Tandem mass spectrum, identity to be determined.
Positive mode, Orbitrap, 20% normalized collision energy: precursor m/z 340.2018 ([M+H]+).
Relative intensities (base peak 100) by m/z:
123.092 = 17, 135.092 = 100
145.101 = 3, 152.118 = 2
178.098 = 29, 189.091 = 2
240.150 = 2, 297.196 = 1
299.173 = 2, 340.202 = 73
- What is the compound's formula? C20H25N3O2
- Inferred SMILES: Cn1nc(C2CC2)cc1CNC(=O)C1CCCOC1c1ccccc1
